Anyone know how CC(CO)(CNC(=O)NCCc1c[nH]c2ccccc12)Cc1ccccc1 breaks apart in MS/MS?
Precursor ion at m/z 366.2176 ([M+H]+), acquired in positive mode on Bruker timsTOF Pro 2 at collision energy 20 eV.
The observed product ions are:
ProductMz  I
180.139  100
144.082  95
366.219  62
161.108  46
187.088  7
348.208  6
162.128  4
